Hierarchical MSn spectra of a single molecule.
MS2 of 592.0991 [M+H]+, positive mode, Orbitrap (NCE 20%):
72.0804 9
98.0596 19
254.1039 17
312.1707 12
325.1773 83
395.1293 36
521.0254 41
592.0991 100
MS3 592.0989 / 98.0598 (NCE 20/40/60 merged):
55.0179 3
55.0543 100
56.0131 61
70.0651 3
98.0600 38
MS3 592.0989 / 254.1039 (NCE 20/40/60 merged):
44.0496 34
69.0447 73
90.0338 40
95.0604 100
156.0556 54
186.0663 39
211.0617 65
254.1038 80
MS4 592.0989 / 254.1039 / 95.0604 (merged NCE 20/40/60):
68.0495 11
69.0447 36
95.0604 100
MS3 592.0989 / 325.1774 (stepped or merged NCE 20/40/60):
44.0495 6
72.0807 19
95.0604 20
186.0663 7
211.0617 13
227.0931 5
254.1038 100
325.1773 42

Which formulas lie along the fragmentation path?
C23H27IN7O2S+, minus C18H19IN6OS gives C5H8NO+
C23H27IN7O2S+, minus C6H6INOS gives C17H21N6O+
Q: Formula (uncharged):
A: C23H26IN7O2S
Q: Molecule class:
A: Benzenoids > Benzene and substituted derivatives > N-phenylureas
Q: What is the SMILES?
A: O=C(NCCCNc1nc(Nc2cccc(NC(=O)N3CCCC3)c2)ncc1I)c1cccs1
